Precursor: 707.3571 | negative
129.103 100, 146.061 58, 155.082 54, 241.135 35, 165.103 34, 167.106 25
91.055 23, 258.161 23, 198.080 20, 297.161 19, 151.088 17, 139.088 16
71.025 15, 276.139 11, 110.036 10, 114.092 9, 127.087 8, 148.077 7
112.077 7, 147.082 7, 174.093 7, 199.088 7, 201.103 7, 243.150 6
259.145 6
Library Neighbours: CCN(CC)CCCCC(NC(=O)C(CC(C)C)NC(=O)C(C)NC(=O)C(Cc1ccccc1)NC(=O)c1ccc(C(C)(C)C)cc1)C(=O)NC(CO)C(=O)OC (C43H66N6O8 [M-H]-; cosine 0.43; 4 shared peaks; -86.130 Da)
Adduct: [M+Cl]-
Formula: C39H52N4O6
Fragments: 155.082 C7H11N2O2-, 146.061 C9H8NO-, 129.103 C6H13N2O-
Smiles: CC(C)(C)OC(=O)NC(Cc1ccccc1)C(O)CC(Cc1ccccc1)C(=O)NC(CC(C)C)C(=O)NC(Cc1ccccc1)C(N)=O
Instrument: Orbitrap ID-X
Collision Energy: 60% (normalized)
